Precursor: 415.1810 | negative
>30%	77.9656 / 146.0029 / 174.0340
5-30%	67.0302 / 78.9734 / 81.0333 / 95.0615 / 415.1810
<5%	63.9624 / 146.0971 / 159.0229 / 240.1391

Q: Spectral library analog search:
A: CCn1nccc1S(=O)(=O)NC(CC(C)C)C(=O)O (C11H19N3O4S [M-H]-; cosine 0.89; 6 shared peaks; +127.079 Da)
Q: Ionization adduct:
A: [M-H]-
Q: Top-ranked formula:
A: C21H28N4O3S
Q: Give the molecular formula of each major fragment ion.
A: 174.0340 C5H8N3O2S-; 146.0029 C3H4N3O2S-; 95.0615 C5H7N2-; 78.9734 HNO2S-; 77.9656 NO2S-
Q: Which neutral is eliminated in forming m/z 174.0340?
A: C16H19NO
Q: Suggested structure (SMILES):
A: CCn1cnc(S(=O)(=O)N2CCC(C(=O)Nc3cccc4c3CCCC4)CC2)c1
Q: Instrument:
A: Orbitrap ID-X, MSn scans merged into one pseudo-MS2
Q: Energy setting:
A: merged NCE 20/40/45/60
